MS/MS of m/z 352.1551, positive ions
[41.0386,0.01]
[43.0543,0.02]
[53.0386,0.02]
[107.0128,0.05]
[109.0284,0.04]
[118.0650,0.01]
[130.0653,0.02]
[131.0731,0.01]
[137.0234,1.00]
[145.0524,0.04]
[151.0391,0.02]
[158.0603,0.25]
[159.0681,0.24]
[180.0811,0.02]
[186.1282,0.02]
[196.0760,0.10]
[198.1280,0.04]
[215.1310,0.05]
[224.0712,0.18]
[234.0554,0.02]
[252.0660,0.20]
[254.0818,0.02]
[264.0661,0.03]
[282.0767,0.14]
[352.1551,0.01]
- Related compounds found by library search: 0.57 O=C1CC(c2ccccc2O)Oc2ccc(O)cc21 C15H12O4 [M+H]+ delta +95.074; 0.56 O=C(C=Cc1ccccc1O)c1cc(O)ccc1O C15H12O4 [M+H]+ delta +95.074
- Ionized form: [M+H]+
- Monoisotopic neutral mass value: 351.1471
- Composition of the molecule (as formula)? C21H21NO4
- Predicted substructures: lactam; benzene ring
- Give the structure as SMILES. CCCCCN1C(=O)C2(COc3cc4c(cc32)OCO4)c2ccccc21
- MS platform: Orbitrap ID-X
- Which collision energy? NCE 45
